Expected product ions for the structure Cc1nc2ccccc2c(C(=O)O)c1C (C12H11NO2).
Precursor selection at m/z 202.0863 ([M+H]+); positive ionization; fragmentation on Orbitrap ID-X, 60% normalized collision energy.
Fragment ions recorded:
|m/e|height|ion|
|:---|:---|:---|
|158.0963|100|C11H12N+|
|115.0541|90||
|174.0913|73|C11H12NO+|
|143.0728|69|C10H9N+|
|157.0885|52|C11H11N+|
|156.0806|51|C11H10N+|
|91.0541|38||
|129.0698|37||
|130.0650|26|C9H8N+|
|131.0729|25||
|142.0651|24|C10H8N+|
|202.0862|23|C12H12NO2+|
|128.0620|19||
|172.0757|15|C11H10NO+|
|187.0627|13|C11H9NO2+|
|117.0572|13||
